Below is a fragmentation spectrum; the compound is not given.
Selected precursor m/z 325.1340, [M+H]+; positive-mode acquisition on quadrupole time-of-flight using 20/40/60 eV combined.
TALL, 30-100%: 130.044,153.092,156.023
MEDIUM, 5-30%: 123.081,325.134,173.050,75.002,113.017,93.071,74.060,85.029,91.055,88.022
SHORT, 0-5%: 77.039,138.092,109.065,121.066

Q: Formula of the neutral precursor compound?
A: C14H20N4O3S
Q: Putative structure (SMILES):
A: C(OC)C(NC(=O)Nc1nnc(CC)s1)c1ccc(CC)o1
